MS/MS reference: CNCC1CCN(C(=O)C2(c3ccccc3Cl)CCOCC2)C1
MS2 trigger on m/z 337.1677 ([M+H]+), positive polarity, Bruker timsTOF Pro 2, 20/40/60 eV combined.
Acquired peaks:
125.0159 68 "C7H6Cl+", 139.0318 17 "C8H8Cl+", 142.0781 17 "C11H10+", 151.0318 23 "C9H8Cl+", 165.0472 11 "C10H10Cl+", 177.0474 14 "C11H10Cl+", 195.0580 69 "C11H12ClO+", 337.1682 100 "C18H26ClN2O2+"
